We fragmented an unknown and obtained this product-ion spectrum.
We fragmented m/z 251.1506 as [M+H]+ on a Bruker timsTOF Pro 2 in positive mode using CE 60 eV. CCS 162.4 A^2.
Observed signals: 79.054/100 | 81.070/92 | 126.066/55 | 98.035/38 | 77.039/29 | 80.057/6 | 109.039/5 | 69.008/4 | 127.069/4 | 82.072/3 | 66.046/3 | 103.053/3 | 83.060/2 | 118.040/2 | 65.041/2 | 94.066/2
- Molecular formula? C12H18N4O2
- What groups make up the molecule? amide
- Write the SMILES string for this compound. O=C(NCCCc1nc(=O)[nH][nH]1)C1CC2CC2C1
